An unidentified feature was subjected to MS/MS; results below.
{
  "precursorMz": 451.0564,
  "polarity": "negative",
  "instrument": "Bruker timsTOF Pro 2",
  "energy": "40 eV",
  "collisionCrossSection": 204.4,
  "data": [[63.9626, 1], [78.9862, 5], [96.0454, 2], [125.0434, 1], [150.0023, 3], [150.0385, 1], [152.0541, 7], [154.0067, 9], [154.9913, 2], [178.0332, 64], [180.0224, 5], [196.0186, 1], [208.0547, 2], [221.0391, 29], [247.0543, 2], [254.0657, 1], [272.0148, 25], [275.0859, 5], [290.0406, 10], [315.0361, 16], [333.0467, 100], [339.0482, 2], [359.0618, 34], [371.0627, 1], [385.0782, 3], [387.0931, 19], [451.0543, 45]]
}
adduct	[M-H]-
neutral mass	452.0631
precursor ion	C20H20ClN2O4S2-
fragments	387.0931 C20H20ClN2O2S-; 359.0618 C18H16ClN2O2S-; 333.0467 C16H14ClN2O2S-; 221.0391 C10H9N2O2S-; 178.0332 C9H8NOS-
neutral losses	O2S (sulfur dioxide) to 387.0931
formula	C20H21ClN2O4S2
rdbe	11
groups	amide, benzene ring, thiophene, aryl chloride
smiles	c12sc(NC(=O)c3ccccc3Cl)c(C(=O)NC3CCS(=O)(=O)C3)c1CCCC2
